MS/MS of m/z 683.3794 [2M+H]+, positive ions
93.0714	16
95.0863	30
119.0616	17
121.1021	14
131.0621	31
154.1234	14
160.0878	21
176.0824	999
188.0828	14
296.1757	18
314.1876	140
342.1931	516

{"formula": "C18H23N5O2", "fragments": "342.1931 C18H24N5O2+", "groups": "amide; benzene ring", "smiles": "O=C(Cn1nnnc1-c1ccccc1)NCC1CCOC2(CCC2)C1", "name": "N-({5-oxaspiro[3.5]nonan-8-yl}methyl)-2-(5-phenyl-1H-1,2,3,4-tetrazol-1-yl)acetamide", "instrument": "Bruker timsTOF Pro 2", "collision_energy": "40 eV", "ccs": "264.6"}
